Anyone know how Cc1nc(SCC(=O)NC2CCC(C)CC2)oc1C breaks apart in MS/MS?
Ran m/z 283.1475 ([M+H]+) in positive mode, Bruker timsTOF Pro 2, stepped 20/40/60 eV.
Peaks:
(82.0653; 115) <C5H8N+>
(97.1013; 63) <C7H13+>
(98.0603; 42) <C5H8NO+>
(100.0216; 99) <C4H6NS+>
(128.0168; 102) <C5H6NOS+>
(129.0241; 42) <C5H7NOS+>
(142.0326; 216) <C6H8NOS+>
(169.0435; 74) <C7H9N2OS+>
(170.0275; 999) <C7H8NO2S+>
(172.0247; 49)
(187.0539; 72) <C7H11N2O2S+>
(283.1476; 390) <C14H23N2O2S+>
Ion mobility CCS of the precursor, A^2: 171.4
